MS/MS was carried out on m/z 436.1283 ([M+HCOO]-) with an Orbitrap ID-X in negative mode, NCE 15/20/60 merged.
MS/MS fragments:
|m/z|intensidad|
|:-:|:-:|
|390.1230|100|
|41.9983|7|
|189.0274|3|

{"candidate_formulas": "C10H24ClFN7O4P (+0.3 ppm), C19H22ClN3O4 (+0.5 ppm), C16H26Cl2F3NO2 (+2.1 ppm), C15H29ClF2NO2PS (-3.1 ppm), C14H22ClF4N3O3 (+3.9 ppm); 58 CHNOPSFCl formulas within 5 ppm", "formula": "C19H22ClN3O4", "precursor_ion": "C20H23ClN3O6-", "fragments": "390.1230 C19H21ClN3O4-; 41.9983 CNO-", "smiles": "O(C)CC1(O)CCN(C(=O)Nc2ccnc(Oc3ccccc3Cl)c2)CC1"}
